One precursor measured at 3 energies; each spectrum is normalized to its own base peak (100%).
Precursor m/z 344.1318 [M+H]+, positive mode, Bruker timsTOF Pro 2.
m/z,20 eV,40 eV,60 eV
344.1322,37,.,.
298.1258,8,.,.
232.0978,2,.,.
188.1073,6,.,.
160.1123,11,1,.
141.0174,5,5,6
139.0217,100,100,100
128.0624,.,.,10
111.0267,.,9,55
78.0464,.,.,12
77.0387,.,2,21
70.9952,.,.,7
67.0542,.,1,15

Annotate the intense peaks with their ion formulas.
160.1123 C11H14N+; 139.0217 C7H7OS+; 111.0267 C6H7S+; 78.0464 C6H6+; 77.0387 C6H5+; 67.0542 C5H7+
Formula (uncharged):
C19H21NO3S
What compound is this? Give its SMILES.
Cc1cc(C(=O)N2CCC(C(=O)O)(c3ccccc3)CC2)c(C)s1
Compound:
1-(2,5-dimethylthiophene-3-carbonyl)-4-phenylpiperidine-4-carboxylic acid
